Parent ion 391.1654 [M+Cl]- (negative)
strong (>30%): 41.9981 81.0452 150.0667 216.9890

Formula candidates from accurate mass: C18H24N6O2 (-0.2 ppm), C13H25ClN10 (+2.2 ppm), C12H30Cl2N8 (-2.9 ppm), C15H30F2N2O3S (+4.2 ppm); 23 CHNOPSFCl formulas within 5 ppm. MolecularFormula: C18H24N6O2. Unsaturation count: 10. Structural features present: amide, piperazine, pyrazole. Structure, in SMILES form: Cc1cn[nH]c1C(=O)N1CCN(C(=O)c2[nH]ncc2C)C2CCCCC21. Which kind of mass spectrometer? Orbitrap ID-X. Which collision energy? NCE 60%.
